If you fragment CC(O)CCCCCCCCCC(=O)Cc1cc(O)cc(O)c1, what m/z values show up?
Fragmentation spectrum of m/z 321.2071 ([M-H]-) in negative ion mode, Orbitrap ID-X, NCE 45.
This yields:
ProductMz	Abundance
123.0448	1.00
81.0343	0.19
